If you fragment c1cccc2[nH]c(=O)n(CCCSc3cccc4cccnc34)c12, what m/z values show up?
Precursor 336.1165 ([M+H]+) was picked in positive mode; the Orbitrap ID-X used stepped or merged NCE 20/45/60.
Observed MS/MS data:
M/Z INTENSITY assignment
119.0603 32 C7H7N2+
147.0552 100 C8H7N2O+
175.0864 69 C10H11N2O+
180.0808 12
208.1120 7
336.1175 45 C19H18N3OS+
